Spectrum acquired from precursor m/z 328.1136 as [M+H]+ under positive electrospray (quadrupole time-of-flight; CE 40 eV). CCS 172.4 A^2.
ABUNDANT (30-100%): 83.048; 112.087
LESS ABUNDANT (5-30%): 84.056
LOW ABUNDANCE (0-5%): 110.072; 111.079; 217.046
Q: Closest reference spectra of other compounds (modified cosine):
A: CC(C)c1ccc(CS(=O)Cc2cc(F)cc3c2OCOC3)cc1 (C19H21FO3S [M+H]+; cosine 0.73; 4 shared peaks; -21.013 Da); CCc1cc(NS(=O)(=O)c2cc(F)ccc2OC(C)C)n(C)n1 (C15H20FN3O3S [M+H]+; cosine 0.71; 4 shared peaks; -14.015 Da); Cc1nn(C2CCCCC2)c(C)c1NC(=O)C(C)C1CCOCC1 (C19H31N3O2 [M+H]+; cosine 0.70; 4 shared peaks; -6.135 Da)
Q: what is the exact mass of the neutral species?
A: 327.1053
Q: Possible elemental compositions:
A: C13H23ClFNO3S (-2.4 ppm), C14H18FN3O3S (+3.2 ppm), C11H19F6NOS (-8.7 ppm); 57 CHNOPSFCl formulas within 10 ppm
Q: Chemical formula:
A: C14H18FN3O3S
Q: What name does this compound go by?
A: N-(1-ethyl-1H-pyrazol-5-yl)-5-fluoro-2-(propan-2-yloxy)benzene-1-sulfonamide
Q: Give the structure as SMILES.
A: CCn1nccc1NS(=O)(=O)c1cc(F)ccc1OC(C)C
